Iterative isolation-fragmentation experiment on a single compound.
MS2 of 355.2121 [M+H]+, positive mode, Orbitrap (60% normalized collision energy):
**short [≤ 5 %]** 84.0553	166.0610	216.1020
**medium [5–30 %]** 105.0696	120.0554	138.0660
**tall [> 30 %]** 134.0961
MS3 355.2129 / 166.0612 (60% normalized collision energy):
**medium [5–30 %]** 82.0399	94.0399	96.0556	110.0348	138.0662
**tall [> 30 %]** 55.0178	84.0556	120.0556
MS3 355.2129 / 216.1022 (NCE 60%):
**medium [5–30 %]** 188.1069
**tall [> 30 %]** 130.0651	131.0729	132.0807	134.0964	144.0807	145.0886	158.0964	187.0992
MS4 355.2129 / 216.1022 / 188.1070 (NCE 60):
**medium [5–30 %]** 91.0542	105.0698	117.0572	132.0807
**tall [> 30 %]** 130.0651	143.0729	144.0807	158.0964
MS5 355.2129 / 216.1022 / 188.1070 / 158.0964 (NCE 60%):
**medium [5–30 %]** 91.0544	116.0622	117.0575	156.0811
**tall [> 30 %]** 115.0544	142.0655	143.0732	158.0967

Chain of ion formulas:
C20H27N4O2+, minus C13H19N gives C7H8N3O2+
C20H27N4O2+, minus C7H13N3 gives C13H14NO2+, minus CO gives C12H14NO+, minus CH2O gives C11H12N+
{"formula": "C20H26N4O2", "smiles": "N1(c2cccc(C)c2C)CC(C(=O)Nc2ccnn2C(C)(C)C)CC1=O"}
